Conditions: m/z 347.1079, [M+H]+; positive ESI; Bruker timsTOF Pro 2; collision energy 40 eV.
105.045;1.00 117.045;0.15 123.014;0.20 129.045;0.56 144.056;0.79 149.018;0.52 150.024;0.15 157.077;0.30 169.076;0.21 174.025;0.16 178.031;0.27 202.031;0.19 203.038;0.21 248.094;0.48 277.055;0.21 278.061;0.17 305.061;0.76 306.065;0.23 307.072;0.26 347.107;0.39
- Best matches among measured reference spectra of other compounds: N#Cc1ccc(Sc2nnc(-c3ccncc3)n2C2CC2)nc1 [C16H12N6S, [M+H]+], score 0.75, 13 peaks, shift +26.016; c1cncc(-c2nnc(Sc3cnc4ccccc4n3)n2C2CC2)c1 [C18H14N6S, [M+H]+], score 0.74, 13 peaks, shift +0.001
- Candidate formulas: C13H25F2O2PS2 (+1.3 ppm), C18H14N6S (+1.6 ppm), C10H19FN2O10 (-5.1 ppm), C14H14N6O5 (-5.6 ppm); 95 CHNOPSFCl formulas within 10 ppm
- Proposed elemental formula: C18H14N6S
- Identify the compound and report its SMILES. n1nc(Sc2cnc3ccccc3n2)n(C2CC2)c1-c1ccncc1
- Compound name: 2-{[4-cyclopropyl-5-(pyridin-4-yl)-4H-1,2,4-triazol-3-yl]sulfanyl}quinoxaline
